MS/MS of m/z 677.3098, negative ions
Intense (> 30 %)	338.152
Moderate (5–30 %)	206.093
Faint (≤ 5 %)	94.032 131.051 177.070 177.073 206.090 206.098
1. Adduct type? [2M-H]-
2. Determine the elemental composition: C19H21N3O3
3. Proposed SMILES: Cc1ccccc1CC(=O)N1CCN(C(=O)c2ccc(=O)[nH]c2)CC1
4. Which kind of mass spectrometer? Bruker timsTOF Pro 2
5. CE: 60 eV
6. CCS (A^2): 267.5
